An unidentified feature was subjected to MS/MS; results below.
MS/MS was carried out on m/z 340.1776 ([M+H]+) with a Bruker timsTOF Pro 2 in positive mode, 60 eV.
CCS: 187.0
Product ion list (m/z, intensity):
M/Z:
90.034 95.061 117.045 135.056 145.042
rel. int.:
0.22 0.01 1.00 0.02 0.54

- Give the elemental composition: C18H21N5O2
- Proposed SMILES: C1(COC)CN(C(=O)c2ccc3[nH]cnc3c2)CC1c1cnn(C)c1
- Chemical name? 5-[(3S,4R)-3-(methoxymethyl)-4-(1-methyl-1H-pyrazol-4-yl)pyrrolidine-1-carbonyl]-1H-1,3-benzodiazole
